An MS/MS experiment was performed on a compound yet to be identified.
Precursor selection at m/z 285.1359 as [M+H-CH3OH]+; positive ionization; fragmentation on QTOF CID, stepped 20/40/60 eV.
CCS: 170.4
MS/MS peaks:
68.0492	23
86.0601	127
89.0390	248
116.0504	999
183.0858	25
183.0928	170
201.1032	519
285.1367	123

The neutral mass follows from [M+H-CH3OH]+ as 285.1359 + 31.0189 = 316.1548 Da.
For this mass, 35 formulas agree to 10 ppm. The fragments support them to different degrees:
C16H20N4O3 +4.1 ppm, 99%
C11H18F2N8O -7.4 ppm, 94%
C10H21N8O2P +7.4 ppm, 99%
C9H17FN10O2 +9.0 ppm, 100%
Coverage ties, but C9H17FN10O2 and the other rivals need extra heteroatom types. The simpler C16H20N4O3 is right (+4.1 ppm; RDBE 9).
Assigned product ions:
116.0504 C8H6N+, loss of C7H11N3O2
89.0390 C7H5+, loss of C8H12N4O2
86.0601 C4H8NO+, loss of C11H9N3O
Conclusion: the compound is COc1cc(C)ccc1C(=O)NCC1CCOC1c1ncn[nH]1, formula C16H20N4O3.
